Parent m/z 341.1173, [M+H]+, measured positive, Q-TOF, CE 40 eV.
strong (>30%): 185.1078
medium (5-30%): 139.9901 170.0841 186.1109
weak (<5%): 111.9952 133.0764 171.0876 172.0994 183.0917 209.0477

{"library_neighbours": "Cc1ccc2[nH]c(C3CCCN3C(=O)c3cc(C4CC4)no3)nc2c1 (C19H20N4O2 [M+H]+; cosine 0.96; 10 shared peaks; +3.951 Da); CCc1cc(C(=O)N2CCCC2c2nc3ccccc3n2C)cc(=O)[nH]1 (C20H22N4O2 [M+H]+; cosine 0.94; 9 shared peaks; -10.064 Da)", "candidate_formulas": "C13H14F2N6O3 (+1.4 ppm), C18H17ClN4O (+2.7 ppm), C11H11F3N10 (-5.9 ppm); 83 CHNOPSFCl formulas within 10 ppm", "formula": "C18H17ClN4O", "fragments": "185.1078 C12H13N2+; 170.0841 C11H10N2+; 139.9901 C6H3ClNO+; 111.9952 C5H3ClN+", "groups": "amide, benzene ring, pyridine, pyrrolidine, imidazole, aryl chloride", "smiles": "Cc1ccc2[nH]c(C3CCCN3C(=O)c3ccc(Cl)cn3)nc2c1"}
